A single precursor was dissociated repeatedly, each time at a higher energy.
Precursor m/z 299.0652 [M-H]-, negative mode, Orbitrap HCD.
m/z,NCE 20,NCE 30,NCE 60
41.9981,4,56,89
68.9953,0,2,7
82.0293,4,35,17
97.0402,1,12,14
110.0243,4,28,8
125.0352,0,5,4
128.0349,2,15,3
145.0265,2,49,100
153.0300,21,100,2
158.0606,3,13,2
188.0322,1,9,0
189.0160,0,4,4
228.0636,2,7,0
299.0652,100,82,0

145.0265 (C7H4F3-) becomes the base peak at high energy, while 299.0652 (C13H10F3N2O3-) holds that role at low energy.
{"fragments": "158.0606 C10H8NO-, 153.0300 C6H5N2O3-, 145.0265 C7H4F3-, 110.0243 C5H4NO2-, 97.0402 C4H5N2O-, 82.0293 C4H4NO-, 41.9981 CNO-", "formula": "C13H11F3N2O3", "smiles": "O=C1CCC(NC(=O)c2ccccc2C(F)(F)F)C(=O)N1"}
